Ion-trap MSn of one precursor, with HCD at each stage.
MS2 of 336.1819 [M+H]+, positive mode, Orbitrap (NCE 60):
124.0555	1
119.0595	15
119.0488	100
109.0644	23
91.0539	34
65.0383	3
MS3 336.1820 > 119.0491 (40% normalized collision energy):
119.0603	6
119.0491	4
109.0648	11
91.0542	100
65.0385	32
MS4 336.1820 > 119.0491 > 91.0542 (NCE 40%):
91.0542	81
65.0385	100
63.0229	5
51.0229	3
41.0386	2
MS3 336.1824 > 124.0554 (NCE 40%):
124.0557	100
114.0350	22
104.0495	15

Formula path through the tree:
C19H22N5O+ -(C11H15N5)-> C8H7O+ -(CO)-> C7H7+
Formula: C19H21N5O
Smiles: Cc1ccc(C(=O)N2CCC(Nc3ncnn4cccc34)CC2)cc1
Name: 1-(4-methylbenzoyl)-N-{pyrrolo[2,1-f][1,2,4]triazin-4-yl}piperidin-4-amine
